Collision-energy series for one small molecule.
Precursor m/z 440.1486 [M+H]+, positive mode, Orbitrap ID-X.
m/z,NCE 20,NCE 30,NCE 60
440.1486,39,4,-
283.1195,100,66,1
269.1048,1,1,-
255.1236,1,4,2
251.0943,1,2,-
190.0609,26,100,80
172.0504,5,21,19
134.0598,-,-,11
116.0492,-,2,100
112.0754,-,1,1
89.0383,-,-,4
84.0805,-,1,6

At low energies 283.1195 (C15H15N4O2+) dominates the spectrum; 116.0492 (C8H6N+) does so at high energies.
Formula: C22H22ClN5O3
Smiles: COc1ccc(Cl)cc1NC(=O)C1CCCN(C(=O)c2cc(-c3ccccn3)n[nH]2)C1
Name: N-(5-CHLORO-2-METHOXYPHENYL)-1-[5-(PYRIDIN-2-YL)-1H-PYRAZOLE-3-CARBONYL]PIPERIDINE-3-CARBOXAMIDE
